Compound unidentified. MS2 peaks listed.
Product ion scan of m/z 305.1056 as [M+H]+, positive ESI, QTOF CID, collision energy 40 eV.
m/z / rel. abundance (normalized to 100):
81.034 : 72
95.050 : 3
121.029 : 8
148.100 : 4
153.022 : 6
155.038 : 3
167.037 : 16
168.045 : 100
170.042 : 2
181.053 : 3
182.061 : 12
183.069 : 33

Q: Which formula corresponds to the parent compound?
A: C16H17ClN2O2
Q: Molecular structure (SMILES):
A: CN1CCN(C(=O)CCc2ccco2)c2cc(Cl)ccc21
Q: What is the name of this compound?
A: 1-(7-chloro-4-methyl-1,2,3,4-tetrahydroquinoxalin-1-yl)-3-(furan-2-yl)propan-1-one
